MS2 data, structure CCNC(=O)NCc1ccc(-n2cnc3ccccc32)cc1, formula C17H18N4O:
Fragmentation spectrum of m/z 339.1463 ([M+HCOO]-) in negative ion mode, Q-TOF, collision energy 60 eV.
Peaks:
117.0461 100 C7H5N2-
166.0668 19
193.0742 16
193.0829 8
